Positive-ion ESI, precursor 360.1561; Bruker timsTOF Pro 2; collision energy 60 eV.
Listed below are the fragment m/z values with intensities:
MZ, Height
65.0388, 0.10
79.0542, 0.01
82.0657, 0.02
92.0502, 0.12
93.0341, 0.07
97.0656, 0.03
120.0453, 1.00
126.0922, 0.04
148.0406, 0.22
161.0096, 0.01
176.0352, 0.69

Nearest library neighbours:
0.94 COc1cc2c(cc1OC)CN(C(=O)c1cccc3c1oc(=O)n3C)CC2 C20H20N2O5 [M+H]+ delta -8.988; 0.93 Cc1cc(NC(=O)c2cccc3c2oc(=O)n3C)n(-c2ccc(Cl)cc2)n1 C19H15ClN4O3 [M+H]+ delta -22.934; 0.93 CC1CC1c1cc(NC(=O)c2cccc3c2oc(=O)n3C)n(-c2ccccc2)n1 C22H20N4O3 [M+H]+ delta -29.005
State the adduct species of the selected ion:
[M+H]+
If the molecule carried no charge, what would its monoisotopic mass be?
359.1481
Write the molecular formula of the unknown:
C18H21N3O5
Write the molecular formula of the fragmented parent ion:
C18H22N3O5+
Major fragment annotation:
176.0352 C9H6NO3+, 148.0406 C8H6NO2+, 120.0453 C7H6NO+, 92.0502 C6H6N+, 65.0388 C5H5+
Anyone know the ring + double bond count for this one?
10
Which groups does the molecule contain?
amide, benzene ring, pyrrolidine
What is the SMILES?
CNC(=O)C12CCOCC1CN(C(=O)c1cccc3c1oc(=O)n3C)C2
